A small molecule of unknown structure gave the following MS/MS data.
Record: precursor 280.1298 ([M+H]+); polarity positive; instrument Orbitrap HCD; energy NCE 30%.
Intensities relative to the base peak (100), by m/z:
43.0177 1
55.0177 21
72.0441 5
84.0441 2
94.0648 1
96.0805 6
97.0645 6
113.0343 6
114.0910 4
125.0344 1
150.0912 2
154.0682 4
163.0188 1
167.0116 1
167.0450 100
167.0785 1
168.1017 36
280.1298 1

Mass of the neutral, [M+H]+ basis: 280.1298 - 1.0073 = 279.1225 Da
Mass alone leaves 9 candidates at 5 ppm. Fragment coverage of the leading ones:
C10H18FN3O5 -1.9 ppm, 45%
C13H17N3O4 +2.2 ppm, 97%
C11H19F2N3OS +3.0 ppm, 77%
C11H22NO5P -3.7 ppm, 42%
m/z 168.1017 unexplained by C11H19F2N3OS; explained by C13H17N3O4 as C9H14NO2+.
Top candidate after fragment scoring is C13H17N3O4 at +2.2 ppm with RDBE 7.
Fragment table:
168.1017 C9H14NO2+, loss of C4H4N2O2
167.0450 C7H7N2O3+, loss of C6H11NO
113.0343 C4H5N2O2+, loss of C9H13NO2
97.0645 C6H9O+, loss of C7H9N3O3
55.0177 C3H3O+, loss of C10H15N3O3
Match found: C13H17N3O4 / O=C(CCn1[nH]c(=O)ccc1=O)N1CCC2CC2(O)C1
